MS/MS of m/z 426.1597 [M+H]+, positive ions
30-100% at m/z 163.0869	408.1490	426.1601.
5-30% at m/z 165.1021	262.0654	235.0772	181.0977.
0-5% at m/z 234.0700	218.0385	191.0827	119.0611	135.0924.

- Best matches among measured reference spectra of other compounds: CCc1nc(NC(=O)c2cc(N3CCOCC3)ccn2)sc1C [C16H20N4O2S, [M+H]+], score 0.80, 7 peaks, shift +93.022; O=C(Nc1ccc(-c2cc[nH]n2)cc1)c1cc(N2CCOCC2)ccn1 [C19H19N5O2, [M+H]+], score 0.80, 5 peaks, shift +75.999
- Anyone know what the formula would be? C21H23N5O3S
- The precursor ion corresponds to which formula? C21H24N5O3S+
- NEUTRAL_LOSSES: H2O (water) to 408.1490
- SMILES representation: O=C(Nc1ccc2nc(N3CCOCC3)sc2c1)c1cc(N2CCOCC2)ccn1
- Which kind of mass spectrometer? Bruker timsTOF Pro 2
- Collision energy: 40 eV
- CCS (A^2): 198.5
